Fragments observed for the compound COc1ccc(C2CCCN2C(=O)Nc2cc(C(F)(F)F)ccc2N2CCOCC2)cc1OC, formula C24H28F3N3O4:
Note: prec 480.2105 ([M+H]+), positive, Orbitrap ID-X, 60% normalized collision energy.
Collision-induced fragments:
m/z, INTENSITY, Ion
187.048, 1.000, C8H6F3N2+
229.058, 0.400, C10H8F3N2O+
160.088, 0.334, 
191.106, 0.290, C12H15O2+
165.054, 0.226, 
